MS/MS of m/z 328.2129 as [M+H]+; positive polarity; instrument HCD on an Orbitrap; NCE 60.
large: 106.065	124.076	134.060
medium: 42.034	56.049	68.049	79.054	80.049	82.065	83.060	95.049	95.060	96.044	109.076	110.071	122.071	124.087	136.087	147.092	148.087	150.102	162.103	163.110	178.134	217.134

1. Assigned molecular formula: C18H25N5O
2. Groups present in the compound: amide; pyridine; piperidine; pyrazole
3. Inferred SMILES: CCc1cncc(C(=O)NC2CCCN(c3cc(C)nn3C)C2)c1
